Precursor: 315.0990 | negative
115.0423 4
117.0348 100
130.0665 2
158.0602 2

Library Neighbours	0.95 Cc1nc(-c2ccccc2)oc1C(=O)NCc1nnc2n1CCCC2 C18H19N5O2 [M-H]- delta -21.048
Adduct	[M-H]-
Neutral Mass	316.1059
Formula	C16H16N2O5
Groups	carboxylic acid; amide; benzene ring; morpholine
Smiles	Cc1nc(-c2ccccc2)oc1C(=O)N1CCOCC1C(=O)O
Name	4-(4-methyl-2-phenyl-1,3-oxazole-5-carbonyl)morpholine-3-carboxylic acid
Instrument	Bruker timsTOF Pro 2
Collision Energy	60 eV
Ccs	176.2
